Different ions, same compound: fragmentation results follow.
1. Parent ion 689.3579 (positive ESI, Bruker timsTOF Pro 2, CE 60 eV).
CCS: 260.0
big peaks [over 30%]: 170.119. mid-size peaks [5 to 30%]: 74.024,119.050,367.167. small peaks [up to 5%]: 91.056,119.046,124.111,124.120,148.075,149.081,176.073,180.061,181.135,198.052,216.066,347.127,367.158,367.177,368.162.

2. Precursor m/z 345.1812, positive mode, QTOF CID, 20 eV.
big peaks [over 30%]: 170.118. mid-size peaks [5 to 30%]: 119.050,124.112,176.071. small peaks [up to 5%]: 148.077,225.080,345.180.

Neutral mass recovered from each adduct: 344.1753 from 689.3579 as [2M+H]+; 344.1739 from 345.1812 as [M+H]+.
FORMULA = C19H24N2O4
FRAGMENTS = from the [M+H]+ precursor, 225.080 C14H11NO2+; 176.071 C10H10NO2+; 170.118 C9H16NO2+; 124.112 C8H14N+; 119.050 C8H7O+
SMILES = c1(C(=O)NCC(=O)N2C(C(=O)O)CC3CCCCC32)ccccc1C
